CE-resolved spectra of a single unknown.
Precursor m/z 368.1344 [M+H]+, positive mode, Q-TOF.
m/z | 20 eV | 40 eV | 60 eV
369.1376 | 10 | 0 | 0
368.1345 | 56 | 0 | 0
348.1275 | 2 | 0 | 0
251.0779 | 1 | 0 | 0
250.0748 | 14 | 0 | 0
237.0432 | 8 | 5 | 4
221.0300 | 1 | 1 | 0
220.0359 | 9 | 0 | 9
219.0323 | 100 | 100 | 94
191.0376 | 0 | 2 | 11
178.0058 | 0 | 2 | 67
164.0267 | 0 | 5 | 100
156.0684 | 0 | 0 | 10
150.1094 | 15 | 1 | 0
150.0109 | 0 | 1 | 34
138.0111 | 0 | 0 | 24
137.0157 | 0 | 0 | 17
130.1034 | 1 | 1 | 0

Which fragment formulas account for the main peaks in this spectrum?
250.0748 C12H13ClN3O+; 219.0323 C11H8ClN2O+; 191.0376 C10H8ClN2+; 150.1094 C7H14F2N+
What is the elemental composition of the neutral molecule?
C18H20ClF2N3O
Connectivity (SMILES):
Cc1[nH]c(-c2cccc(Cl)c2)nc1C(=O)N(C)C1CCC(F)(F)CC1
